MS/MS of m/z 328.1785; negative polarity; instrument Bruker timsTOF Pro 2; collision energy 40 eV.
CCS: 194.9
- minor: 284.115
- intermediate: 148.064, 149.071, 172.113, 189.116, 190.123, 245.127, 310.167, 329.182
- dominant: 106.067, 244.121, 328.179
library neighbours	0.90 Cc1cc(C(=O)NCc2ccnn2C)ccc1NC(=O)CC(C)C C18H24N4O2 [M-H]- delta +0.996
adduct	[M-H]-
neutral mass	329.1852
formula	C17H23N5O2
fragments	310.167 C17H20N5O-, 284.115 C14H14N5O2-, 244.121 C12H14N5O-, 190.123 C12H16NO-, 189.116 C10H13N4-, 172.113 C12H14N-, 149.071 C8H9N2O-, 106.067 C7H8N-
smiles	Cc1cc(C(=O)NCc2cnn(C)n2)ccc1NC(=O)CC(C)C
name	3-methyl-N-[(2-methyl-2H-1,2,3-triazol-4-yl)methyl]-4-(3-methylbutanamido)benzamide
